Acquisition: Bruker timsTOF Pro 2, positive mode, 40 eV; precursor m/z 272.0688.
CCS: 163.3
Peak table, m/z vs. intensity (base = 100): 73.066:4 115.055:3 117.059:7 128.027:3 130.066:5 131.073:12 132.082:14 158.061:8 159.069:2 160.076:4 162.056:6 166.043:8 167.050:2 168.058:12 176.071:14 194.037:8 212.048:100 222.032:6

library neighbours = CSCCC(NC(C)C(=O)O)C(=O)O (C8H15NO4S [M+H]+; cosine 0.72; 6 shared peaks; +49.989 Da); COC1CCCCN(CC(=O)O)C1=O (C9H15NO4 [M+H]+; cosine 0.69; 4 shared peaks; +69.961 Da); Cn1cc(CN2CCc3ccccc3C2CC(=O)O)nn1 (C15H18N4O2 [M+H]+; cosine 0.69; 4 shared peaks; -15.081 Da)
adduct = [M+H]+
neutral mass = 271.0611
formula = C12H14ClNO4
fragments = 212.048 C10H11ClNO2+; 194.037 C10H9ClNO+; 176.071 C10H10NO2+; 168.058 C9H11ClN+; 166.043 C9H9ClN+
smiles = C(=O)(Nc1ccc(Cl)c(C(=O)O)c1)C(C)(C)OC
